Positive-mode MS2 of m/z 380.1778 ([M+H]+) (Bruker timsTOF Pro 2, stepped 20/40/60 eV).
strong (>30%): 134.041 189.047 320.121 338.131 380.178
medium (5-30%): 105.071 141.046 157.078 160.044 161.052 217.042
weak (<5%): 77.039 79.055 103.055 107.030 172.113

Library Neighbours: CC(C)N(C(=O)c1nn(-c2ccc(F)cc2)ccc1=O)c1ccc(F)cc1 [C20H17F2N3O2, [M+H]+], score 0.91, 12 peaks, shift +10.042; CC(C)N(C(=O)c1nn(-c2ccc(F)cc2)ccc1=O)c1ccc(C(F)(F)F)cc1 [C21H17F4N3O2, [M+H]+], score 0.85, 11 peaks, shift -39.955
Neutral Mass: 379.1696
Formula: C22H22FN3O2
Fragments: 338.131 C19H17FN3O2+, 320.121 C19H15FN3O+, 189.047 C10H6FN2O+
Neutral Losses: C3H6 (propene) to 338.131
Groups: amide; benzene ring; aryl fluoride
Smiles: CCc1ccc(N(C(=O)c2nn(-c3ccc(F)cc3)ccc2=O)C(C)C)cc1
